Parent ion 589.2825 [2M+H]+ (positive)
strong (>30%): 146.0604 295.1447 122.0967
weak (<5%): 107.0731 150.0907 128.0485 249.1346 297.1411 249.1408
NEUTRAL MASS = 294.1368
FORMULA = C18H18N2O2
FRAGMENTS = 295.1447 C18H19N2O2+, 146.0604 C9H8NO+, 122.0967 C8H12N+
GROUPS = amide, lactam, benzene ring
SMILES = Cc1ccc(N(C)C(=O)C2CC(=O)Nc3ccccc32)cc1
INSTRUMENT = Bruker timsTOF Pro 2
COLLISION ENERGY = 40 eV
CCS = 242.8
